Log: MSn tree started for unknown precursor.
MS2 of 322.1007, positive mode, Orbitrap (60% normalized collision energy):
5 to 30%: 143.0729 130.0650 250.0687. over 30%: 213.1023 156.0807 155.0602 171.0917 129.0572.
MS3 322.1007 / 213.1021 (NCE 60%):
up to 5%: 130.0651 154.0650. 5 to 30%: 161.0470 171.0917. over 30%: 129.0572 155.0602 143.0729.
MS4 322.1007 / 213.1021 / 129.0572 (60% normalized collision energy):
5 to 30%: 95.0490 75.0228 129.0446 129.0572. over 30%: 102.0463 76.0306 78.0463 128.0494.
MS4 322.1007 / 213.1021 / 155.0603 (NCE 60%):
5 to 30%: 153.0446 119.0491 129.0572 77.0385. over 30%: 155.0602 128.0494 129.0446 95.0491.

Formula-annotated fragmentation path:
C18H16N3OS+, minus C5H3NS gives C13H13N2O+, minus C4H6NO gives C9H7N+
C18H16N3OS+, minus C5H3NS gives C13H13N2O+, minus C3H6O gives C10H7N2+
ADDUCT: [M+H]+
FORMULA: C18H15N3OS
SMILES: CC(=O)N1N=C(c2cccs2)CC1c1ccc2ncccc2c1
